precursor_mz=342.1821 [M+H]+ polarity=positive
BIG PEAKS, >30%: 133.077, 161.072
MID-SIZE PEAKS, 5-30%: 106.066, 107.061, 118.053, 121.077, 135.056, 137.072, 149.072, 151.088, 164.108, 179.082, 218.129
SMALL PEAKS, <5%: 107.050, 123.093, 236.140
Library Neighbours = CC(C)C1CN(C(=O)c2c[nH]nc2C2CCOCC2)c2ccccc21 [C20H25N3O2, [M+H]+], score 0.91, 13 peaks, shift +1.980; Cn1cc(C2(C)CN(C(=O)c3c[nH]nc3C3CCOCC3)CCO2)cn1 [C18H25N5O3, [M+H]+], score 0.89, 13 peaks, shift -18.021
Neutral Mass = 341.1739
Candidate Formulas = C19H23N3O3 (+2.6 ppm), C10H28N7O2PS (-4.3 ppm), C17H20FN7 (-4.7 ppm), C13H24N7O2P (+5.6 ppm), C12H20FN9O2 (+7.1 ppm); 41 CHNOPSFCl formulas within 10 ppm
Formula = C19H23N3O3
Smiles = CC1CN(C(=O)c2c[nH]nc2C2CCOCC2)Cc2ccccc2O1
Instrument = Bruker timsTOF Pro 2
Collision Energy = 40 eV
Ccs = 175.7
